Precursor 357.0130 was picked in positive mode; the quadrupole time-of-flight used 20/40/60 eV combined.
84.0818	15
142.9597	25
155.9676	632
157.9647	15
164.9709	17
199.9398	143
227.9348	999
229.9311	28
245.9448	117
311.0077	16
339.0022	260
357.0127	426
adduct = [M+H]+
neutral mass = 356.0056
formula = C14H13ClN2O3S2
neutral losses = H2O (water) to 339.0022
smiles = O=C(O)C1CCCN(C(=O)c2csc(-c3ccc(Cl)s3)n2)C1
